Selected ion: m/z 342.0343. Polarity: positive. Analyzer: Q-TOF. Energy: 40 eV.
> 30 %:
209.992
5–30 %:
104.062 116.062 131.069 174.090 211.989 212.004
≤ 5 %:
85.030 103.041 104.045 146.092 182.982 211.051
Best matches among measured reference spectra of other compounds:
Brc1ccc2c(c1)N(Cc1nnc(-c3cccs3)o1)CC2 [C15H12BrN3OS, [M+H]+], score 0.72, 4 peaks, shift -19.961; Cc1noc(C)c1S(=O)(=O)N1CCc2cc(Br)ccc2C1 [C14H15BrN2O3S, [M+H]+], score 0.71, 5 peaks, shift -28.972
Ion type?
[M+H]+
Suggest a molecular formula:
C14H16BrNO4
Determine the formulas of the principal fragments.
209.992 C9H9BrN+, 182.982 C8H8Br+, 116.062 C9H8+, 104.062 C8H8+
Enter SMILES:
COC(C)(C(=O)O)C(=O)N1CCc2c(Br)cccc2C1
